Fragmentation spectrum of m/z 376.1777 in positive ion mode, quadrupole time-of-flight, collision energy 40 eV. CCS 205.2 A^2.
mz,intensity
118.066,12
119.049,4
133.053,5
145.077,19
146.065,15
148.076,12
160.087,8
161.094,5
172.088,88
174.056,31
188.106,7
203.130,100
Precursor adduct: [M+H]+. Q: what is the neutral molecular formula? C21H21N5O2. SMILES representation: c1cc(C(C)N(C)C(=O)c2cc3ccc(OC)cc3[nH]2)ccc1-n1cncn1.
